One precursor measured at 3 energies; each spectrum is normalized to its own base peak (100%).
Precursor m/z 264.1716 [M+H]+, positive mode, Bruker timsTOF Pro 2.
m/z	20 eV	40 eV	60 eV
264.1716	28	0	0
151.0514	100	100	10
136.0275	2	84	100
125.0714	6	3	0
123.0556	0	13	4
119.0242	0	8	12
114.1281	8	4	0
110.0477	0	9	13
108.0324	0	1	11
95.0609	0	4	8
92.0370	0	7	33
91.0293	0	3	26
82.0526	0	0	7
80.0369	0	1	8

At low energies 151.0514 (C7H7N2O2+) dominates the spectrum; 136.0275 (C6H4N2O2+) does so at high energies.
{"fragments": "151.0514 C7H7N2O2+, 136.0275 C6H4N2O2+, 123.0556 C6H7N2O+, 119.0242 C6H3N2O+, 110.0477 C5H6N2O+, 108.0324 C5H4N2O+, 92.0370 C5H4N2+, 91.0293 C5H3N2+", "formula": "C14H21N3O2", "smiles": "c1(OC)ncccc1NC(=O)N(C)C(C)C1(C)CC1"}
